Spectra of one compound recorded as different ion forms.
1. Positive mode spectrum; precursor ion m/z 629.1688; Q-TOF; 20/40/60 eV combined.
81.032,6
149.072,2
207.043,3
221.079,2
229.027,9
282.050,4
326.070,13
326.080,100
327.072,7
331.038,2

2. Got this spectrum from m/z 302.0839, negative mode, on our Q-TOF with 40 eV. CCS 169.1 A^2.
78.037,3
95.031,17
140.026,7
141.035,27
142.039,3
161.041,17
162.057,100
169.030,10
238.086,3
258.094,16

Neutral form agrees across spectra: 303.0898 from 629.1688 as [2M+Na]+, 303.0912 from 302.0839 as [M-H]-.
- Molecular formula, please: C16H14FNO4
- Major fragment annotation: from the [M-H]- precursor, 258.094 C15H13FNO2-; 169.030 C11H5O2-; 161.041 C10H6FO-; 141.035 C10H5O-; 95.031 C6H4F-
- Tentative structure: O=C(O)C1CCCN1C(=O)c1ccc(-c2ccccc2F)o1
